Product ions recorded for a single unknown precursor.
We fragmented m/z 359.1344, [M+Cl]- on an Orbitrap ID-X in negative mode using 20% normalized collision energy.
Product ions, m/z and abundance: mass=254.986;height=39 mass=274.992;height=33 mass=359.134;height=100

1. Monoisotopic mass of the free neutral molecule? 324.1649
2. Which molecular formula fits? C17H22F2N2O2
3. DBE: 7
4. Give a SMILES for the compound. O=C(NCC1CCOc2ccccc21)NC1CCC(F)(F)CC1
